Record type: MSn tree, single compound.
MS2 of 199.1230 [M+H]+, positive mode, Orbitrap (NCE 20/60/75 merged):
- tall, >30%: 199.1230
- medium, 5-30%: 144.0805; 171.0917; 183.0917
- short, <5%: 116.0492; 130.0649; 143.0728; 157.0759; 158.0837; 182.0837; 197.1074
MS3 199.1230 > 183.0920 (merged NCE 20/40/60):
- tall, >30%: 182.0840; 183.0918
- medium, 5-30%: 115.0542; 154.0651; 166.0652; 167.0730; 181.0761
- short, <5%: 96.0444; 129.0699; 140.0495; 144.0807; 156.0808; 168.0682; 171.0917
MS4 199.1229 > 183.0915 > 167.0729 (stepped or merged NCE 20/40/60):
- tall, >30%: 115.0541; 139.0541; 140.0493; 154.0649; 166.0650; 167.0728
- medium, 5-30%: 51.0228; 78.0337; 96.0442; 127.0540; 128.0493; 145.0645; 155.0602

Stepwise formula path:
C13H15N2+ -(CH4)-> C12H11N2+ -(H2N)-> C12H9N+
Molecular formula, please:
C13H14N2
Assign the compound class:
Benzoquinolines
Tentative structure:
Nc1c2c(nc3ccccc13)CCCC2
What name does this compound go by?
Tacrine
